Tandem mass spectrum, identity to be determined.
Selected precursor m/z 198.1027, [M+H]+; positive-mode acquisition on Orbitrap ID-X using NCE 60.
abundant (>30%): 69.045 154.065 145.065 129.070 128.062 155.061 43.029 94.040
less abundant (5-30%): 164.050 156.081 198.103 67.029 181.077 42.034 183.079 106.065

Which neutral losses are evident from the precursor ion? H3N (ammonia) to 181.077. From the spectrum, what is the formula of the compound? C12H11N3. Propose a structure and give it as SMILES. Nc1nccc(C=Cc2ccccc2)n1.
